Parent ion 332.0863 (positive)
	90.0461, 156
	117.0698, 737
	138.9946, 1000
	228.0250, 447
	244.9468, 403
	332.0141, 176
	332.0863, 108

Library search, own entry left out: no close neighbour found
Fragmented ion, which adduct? [M+H]+
Molecular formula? C18H18ClNOS
Exercise: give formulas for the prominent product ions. 228.0250 C10H11ClNOS+, 138.9946 C7H4ClO+, 117.0698 C9H9+, 90.0461 C7H6+
Groups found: amide; thioether; benzene ring; aryl chloride
Molecular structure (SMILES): O=C(c1ccccc1Cl)N1CCSC(c2ccccc2)CC1
MS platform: Orbitrap ID-X
Energy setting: stepped or merged NCE 20/30/60
